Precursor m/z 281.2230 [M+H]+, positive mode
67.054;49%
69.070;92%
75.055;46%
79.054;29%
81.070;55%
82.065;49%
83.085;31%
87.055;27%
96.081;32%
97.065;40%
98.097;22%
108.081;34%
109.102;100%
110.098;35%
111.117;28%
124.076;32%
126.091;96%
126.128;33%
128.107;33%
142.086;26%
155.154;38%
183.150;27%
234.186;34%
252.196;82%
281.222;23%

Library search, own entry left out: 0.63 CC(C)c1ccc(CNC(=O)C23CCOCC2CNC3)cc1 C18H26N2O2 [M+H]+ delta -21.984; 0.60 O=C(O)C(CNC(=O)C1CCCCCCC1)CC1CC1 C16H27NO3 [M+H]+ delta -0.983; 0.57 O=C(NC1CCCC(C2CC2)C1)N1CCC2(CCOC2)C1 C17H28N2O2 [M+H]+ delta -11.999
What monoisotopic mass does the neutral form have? 280.2151
What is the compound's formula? C16H28N2O2
What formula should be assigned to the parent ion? C16H29N2O2+
Identify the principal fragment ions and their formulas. 252.196 C15H26NO2+; 126.091 C7H12NO+; 109.102 C8H13+; 97.065 C6H9O+; 82.065 C5H8N+; 81.070 C6H9+; 69.070 C5H9+; 67.054 C5H7+
Ring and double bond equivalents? 4
Groups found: amide, secondary amine
Which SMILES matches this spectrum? O=C(NCCC1CCCCC1)C1NCC12CCOCC2
Which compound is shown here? N-(2-cyclohexylethyl)-7-oxa-2-azaspiro[3.5]nonane-1-carboxamide
Which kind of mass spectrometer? Bruker timsTOF Pro 2
CE: 40 eV
Collision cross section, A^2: 178.3
